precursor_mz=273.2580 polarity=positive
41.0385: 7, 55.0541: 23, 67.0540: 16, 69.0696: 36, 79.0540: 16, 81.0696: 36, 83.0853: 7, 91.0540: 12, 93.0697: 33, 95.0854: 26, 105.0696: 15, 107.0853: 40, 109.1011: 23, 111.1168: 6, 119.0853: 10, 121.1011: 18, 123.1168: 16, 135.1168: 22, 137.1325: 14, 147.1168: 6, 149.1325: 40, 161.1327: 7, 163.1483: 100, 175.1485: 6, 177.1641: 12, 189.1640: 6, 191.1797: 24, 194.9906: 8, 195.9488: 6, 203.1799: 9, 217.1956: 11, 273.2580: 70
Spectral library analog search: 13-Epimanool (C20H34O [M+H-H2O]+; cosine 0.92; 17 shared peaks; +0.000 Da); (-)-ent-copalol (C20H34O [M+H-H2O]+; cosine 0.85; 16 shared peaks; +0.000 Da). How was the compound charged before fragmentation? [M+H-2H2O]+. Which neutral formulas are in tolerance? C20H36O2 (+1.0 ppm). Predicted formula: C20H36O2. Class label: Lipids and lipid-like molecules > Prenol lipids > Diterpenoids. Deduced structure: C=CC(C)(O)CCC1C(C)(O)CCC2C(C)(C)CCCC21C. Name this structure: Sclareol. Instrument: Orbitrap ID-X. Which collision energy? NCE 20/30/60 merged.
